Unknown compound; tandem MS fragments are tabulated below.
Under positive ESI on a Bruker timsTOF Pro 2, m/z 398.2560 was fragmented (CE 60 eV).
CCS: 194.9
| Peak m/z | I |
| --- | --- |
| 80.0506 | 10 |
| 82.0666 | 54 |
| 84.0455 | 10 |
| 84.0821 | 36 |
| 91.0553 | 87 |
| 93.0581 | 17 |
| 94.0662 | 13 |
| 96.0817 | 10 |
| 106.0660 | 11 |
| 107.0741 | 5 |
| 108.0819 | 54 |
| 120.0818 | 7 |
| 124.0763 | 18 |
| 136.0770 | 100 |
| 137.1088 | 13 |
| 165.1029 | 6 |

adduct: [M+H]+
neutral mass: 397.2478
precursor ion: C22H32N5O2+
fragments: 136.0770 C8H10NO+; 108.0819 C7H10N+; 91.0553 C7H7+; 84.0821 C5H10N+; 82.0666 C5H8N+
diagnostic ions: 91.0553 = benzyl/tropylium; 84.0821 = tetrahydropyridinium (piperidine type)
formula: C22H31N5O2
rdbe: 10
groups: amide; secondary amine; benzene ring; piperidine; pyrrolidine
smiles: Cc1c(C(=O)N2CCC(OCCCc3ccccc3)C2)nnn1C1CCNCC1
